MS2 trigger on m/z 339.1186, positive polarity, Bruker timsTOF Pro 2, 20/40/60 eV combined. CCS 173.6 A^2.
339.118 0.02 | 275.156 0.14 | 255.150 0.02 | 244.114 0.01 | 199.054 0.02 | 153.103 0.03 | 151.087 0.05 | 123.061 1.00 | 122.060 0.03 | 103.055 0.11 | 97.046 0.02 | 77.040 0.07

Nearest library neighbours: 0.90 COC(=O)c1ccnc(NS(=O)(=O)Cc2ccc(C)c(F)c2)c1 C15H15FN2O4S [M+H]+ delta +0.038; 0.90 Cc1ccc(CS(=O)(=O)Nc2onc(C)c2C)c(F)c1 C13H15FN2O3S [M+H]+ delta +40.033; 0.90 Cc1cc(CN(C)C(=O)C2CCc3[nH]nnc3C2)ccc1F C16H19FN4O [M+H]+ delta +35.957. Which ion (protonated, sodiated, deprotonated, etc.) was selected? [M+H]+. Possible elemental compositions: C12H18F3N4O2P (-1.8 ppm), C11H22F3O6P (+2.1 ppm), C16H19FN2O3S (+3.8 ppm), C11H17F3N6OS (-6.9 ppm); 80 CHNOPSFCl formulas within 10 ppm. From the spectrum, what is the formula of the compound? C16H19FN2O3S. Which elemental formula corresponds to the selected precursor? C16H20FN2O3S+. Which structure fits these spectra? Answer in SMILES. Cc1ccc(CS(=O)(=O)N(C)Cc2cccc(OC)n2)c(F)c1. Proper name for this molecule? 1-(2-fluoro-4-methylphenyl)-N-[(6-methoxypyridin-2-yl)methyl]-N-methylmethanesulfonamide.
